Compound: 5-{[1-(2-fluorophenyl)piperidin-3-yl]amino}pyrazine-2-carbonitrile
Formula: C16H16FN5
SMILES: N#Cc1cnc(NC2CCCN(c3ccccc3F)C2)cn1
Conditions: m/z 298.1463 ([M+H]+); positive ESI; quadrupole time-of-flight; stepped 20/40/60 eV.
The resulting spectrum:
m/z=298.147 ab=20 id=C16H17FN5+
m/z=187.099 ab=37 id=C10H11N4+
m/z=178.104 ab=100 id=C11H13FN+
m/z=176.088 ab=4 id=C11H11FN+
m/z=159.068 ab=3 id=C8H7N4+
m/z=150.072 ab=12 id=C9H9FN+
m/z=148.056 ab=3 id=C9H7FN+
m/z=145.052 ab=3 id=C7H5N4+
m/z=136.057 ab=9 id=C8H7FN+
m/z=133.052 ab=3 id=C6H5N4+
m/z=124.056 ab=5 id=C7H7FN+
m/z=122.041 ab=22 id=C7H5FN+
m/z=109.046 ab=3 id=C7H6F+
m/z=95.030 ab=7 id=C6H4F+
